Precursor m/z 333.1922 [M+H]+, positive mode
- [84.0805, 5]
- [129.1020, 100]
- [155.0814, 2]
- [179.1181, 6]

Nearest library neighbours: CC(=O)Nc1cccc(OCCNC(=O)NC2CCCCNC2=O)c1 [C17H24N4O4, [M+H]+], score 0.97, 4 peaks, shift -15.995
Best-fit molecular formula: C17H24N4O3
How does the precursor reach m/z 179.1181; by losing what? C7H10N2O2
Double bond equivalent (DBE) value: 8
What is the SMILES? CN(C)C(=O)c1ccc(CNC(=O)NC2CCCCNC2=O)cc1
Name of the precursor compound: N,N-dimethyl-4-({[(2-oxoazepan-3-yl)carbamoyl]amino}methyl)benzamide
MS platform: Orbitrap ID-X
CE: 20% (normalized)
